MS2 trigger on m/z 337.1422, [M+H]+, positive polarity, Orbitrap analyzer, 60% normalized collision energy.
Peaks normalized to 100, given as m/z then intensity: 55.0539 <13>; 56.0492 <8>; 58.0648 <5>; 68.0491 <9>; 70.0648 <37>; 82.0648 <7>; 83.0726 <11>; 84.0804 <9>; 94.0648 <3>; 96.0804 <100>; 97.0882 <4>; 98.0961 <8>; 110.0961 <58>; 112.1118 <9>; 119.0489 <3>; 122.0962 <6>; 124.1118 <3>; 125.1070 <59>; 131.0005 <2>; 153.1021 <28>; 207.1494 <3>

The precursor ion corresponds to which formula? C16H22ClN4O2+
Peak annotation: 125.1070 C7H13N2+, 110.0961 C7H12N+, 96.0804 C6H10N+
Which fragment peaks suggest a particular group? 84.0804 = tetrahydropyridinium (piperidine type), 70.0648 = pyrrolinium (proline/pyrrolidine immonium)
Give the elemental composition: C16H21ClN4O2
What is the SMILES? O=C1C(N2CCC(Oc3ncc(Cl)cn3)CC2)CCN1C1CC1
